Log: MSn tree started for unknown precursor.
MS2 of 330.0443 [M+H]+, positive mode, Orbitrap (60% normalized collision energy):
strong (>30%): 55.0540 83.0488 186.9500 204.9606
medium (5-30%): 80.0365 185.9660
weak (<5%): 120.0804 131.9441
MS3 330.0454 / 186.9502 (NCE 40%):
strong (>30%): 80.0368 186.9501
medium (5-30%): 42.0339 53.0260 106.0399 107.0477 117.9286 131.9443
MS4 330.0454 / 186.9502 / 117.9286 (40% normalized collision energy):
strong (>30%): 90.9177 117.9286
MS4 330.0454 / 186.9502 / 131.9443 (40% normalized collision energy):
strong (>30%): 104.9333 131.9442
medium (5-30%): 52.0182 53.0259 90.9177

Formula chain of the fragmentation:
C12H17BrN3O3+, minus C7H13NO2 gives C5H4BrN2O+, minus C2HNO gives C3H3BrN+
{"formula": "C12H16BrN3O3", "smiles": "Cn1cc(Br)c(C(=O)N2CCOC3(CCOC3)C2)n1"}
